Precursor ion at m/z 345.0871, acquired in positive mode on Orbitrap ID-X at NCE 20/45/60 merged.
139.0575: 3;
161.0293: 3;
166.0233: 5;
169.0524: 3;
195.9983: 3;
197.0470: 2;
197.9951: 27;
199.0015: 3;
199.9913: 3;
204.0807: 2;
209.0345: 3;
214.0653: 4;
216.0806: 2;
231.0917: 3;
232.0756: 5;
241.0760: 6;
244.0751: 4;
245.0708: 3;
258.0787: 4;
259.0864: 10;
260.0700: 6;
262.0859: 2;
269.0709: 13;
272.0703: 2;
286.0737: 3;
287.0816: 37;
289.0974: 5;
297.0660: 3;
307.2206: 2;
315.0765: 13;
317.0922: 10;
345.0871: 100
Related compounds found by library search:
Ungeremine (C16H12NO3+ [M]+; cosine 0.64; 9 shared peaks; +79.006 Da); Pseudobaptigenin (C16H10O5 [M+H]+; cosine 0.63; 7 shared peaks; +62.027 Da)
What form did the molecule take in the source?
[M+H]+
Formula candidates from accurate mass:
C20H12N2O4 (+0.3 ppm), C9H17FN4O7S (-1.1 ppm), C9H18Cl2F4N4O (+1.3 ppm), C8H18ClF4N4O2P (+1.8 ppm); 57 CHNOPSFCl formulas within 5 ppm
Composition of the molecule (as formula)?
C20H12N2O4
Annotated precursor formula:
C20H13N2O4+
What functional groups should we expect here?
nitrile, benzene ring, pyridine
Write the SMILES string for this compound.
N#Cc1c(-c2ccc3c(c2)OCO3)c2c([nH]c1=O)-c1ccccc1OC2
